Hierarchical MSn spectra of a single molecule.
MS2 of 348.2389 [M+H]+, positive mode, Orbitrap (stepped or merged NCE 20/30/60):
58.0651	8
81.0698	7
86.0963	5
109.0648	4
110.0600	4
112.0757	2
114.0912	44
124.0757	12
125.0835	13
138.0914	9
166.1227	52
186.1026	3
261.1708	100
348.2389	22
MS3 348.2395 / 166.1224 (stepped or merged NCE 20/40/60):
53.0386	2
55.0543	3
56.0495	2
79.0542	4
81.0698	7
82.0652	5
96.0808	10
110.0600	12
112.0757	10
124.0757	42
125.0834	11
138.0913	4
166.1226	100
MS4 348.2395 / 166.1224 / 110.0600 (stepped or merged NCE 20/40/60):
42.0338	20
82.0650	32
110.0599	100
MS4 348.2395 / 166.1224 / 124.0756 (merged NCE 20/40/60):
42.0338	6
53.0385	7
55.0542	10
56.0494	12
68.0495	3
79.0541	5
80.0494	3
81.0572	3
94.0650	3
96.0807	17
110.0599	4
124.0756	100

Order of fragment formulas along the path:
C18H30N5O2+, minus C8H14N4O gives C10H16NO+, minus C4H8 gives C6H8NO+
C18H30N5O2+, minus C8H14N4O gives C10H16NO+, minus C3H6 gives C7H10NO+
formula	C18H29N5O2
smiles	CN(CCN1CCOCC1)C(=O)C1CCC(Nc2cnccn2)CC1
